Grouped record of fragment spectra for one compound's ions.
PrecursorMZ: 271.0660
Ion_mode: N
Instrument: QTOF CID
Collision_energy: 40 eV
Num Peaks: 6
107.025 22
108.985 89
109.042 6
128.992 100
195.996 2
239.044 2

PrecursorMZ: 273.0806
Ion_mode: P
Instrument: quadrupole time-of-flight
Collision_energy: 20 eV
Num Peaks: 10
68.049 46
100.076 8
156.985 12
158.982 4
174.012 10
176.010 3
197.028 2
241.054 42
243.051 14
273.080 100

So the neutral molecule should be 272.0733 from 271.0660 as [M-H]-, 272.0733 from 273.0806 as [M+H]+.
Q: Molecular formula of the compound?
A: C12H14ClFN2O2
Q: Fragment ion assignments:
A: from the [M-H]- precursor, 128.992 C6H3ClF-; 108.985 C6H2Cl-; 107.025 C5H3N2O-
Q: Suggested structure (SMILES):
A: COC1CNCC1NC(=O)c1ccc(Cl)c(F)c1
Q: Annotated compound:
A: 4-chloro-3-fluoro-N-(4-methoxypyrrolidin-3-yl)benzamide
